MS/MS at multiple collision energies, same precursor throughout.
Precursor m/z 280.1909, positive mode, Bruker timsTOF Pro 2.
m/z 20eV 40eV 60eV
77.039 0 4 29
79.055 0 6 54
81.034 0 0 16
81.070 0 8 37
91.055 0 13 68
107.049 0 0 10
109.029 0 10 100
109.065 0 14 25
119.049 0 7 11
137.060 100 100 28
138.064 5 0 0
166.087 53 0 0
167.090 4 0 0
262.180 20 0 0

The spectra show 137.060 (C8H9O2+) as the strongest signal at low energy, with 109.029 (C6H5O2+) taking its place at high energy.
{"adduct": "[M+H]+", "formula": "C16H25NO3", "smiles": "CC(C)c1ccoc1C(=O)NCC1(O)CCCC1(C)C", "name": "N-[(1-hydroxy-2,2-dimethylcyclopentyl)methyl]-3-(propan-2-yl)furan-2-carboxamide"}
